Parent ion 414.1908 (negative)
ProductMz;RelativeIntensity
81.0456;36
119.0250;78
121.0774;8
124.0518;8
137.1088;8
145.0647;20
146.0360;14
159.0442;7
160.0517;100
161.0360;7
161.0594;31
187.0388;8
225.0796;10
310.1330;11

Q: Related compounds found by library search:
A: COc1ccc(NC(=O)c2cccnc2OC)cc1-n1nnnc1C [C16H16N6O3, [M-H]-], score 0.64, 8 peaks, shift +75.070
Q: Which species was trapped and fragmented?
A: [M+HCOO]-
Q: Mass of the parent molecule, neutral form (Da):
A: 369.1913
Q: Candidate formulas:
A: C12H29Cl2N9 (+0.8 ppm), C20H29F2NOS (-3.2 ppm), C18H23N7O2 (+3.5 ppm), C10H24F5N7O2 (+3.9 ppm); 23 CHNOPSFCl formulas within 5 ppm
Q: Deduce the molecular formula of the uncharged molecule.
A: C18H23N7O2
Q: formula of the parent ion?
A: C19H24N7O4-
Q: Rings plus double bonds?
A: 11
Q: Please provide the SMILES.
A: N(C(=O)c1cnn(C(C)(C)C)c1C)c1ccc(OC)c(-n2nnnc2C)c1
Q: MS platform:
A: Orbitrap ID-X
Q: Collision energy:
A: 60% (normalized)
